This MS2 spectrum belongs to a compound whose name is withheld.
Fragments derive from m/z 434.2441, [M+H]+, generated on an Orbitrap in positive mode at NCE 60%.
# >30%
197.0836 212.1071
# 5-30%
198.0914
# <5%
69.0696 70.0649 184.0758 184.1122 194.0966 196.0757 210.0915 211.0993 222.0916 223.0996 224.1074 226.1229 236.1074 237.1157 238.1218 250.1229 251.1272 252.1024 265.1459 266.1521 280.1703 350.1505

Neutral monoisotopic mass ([M+H]+): 434.2441 - 1.0073 = 433.2368 Da
Even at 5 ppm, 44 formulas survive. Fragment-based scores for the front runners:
C26H31N3O3 +0.7 ppm, 98%
C19H31N9OS -0.9 ppm, 99%
C20H32N7O2P +3.0 ppm, 97%
Equal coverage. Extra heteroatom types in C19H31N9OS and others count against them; C26H31N3O3 stands (+0.7 ppm, RDBE 13).
Sub-formulas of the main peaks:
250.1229 C17H16NO+, loss of C9H16N2O2
224.1074 C15H14NO+, loss of C11H18N2O2
222.0916 C15H12NO+, loss of C11H20N2O2
212.1071 C14H14NO+, loss of C12H18N2O2
198.0914 C13H12NO+, loss of C13H20N2O2
197.0836 C13H11NO+, loss of C13H21N2O2
69.0696 C5H9+, loss of C21H23N3O3
Give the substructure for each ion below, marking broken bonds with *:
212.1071 *Cc1c(*)[nH]c2cc3c(cc12)C=CC(C)(C)O3
198.0914 *c1[nH]c2cc3c(cc2c1*)C=CC(C)(C)O3
197.0836 *c1[nH]c2cc3c(cc2c1*)C=CC(C)(C)O3
69.0696 *C(C)(C)C=C
Identified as Asperversiamide F (C26H31N3O3); SMILES: C=CC(C)(C)c1[nH]c2cc3c(cc2c1CC1NC(=O)C2CCCN2C1=O)C=CC(C)(C)O3
